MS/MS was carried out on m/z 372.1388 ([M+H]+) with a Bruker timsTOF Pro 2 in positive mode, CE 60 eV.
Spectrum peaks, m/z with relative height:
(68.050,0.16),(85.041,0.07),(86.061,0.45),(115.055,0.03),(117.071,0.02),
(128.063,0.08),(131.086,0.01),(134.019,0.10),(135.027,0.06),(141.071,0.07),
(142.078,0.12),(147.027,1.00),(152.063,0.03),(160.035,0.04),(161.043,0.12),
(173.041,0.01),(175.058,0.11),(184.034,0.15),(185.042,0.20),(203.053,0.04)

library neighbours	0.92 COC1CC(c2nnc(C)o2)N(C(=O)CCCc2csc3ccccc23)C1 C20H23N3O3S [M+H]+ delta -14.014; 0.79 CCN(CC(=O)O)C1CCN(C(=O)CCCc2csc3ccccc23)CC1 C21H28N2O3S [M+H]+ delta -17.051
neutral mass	371.1304
formula	C19H21N3O3S
fragments	185.042 C12H9S+; 147.027 C9H7S+; 86.061 C4H8NO+
smiles	Cc1nnc(C2CC(O)CN2C(=O)CCCc2csc3ccccc23)o1
